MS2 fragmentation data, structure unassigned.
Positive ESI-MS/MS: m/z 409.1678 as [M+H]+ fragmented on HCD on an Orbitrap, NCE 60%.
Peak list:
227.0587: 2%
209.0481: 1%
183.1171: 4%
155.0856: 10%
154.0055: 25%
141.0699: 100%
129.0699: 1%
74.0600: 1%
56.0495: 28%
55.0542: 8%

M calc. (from [M+H]+): 409.1678 - 1.0073 = 408.1605 Da
Formula: C24H25ClN2O2, +0.2 ppm, RDBE 13 (one of 77 candidates at 5 ppm).
Subformula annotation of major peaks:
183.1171 C14H15+, loss of C10H11ClN2O2
154.0055 C7H5ClNO+, loss of C17H21NO
141.0699 C11H9+, loss of C13H17ClN2O2
56.0495 C3H6N+, loss of C21H20ClNO2
55.0542 C4H7+, loss of C20H19ClN2O2
Substructure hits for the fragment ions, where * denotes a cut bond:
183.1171 *C(C)(C)Cc1ccc2ccccc2c1
154.0055 *Oc1cccc(Cl)c1C#N
141.0699 *Cc1ccc2ccccc2c1
56.0495 *NC(*)(C)C
What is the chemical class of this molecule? Naphthalenes
Correct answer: CC(C)(Cc1ccc2ccccc2c1)NCC(O)COc1cccc(Cl)c1C#N with formula C24H25ClN2O2
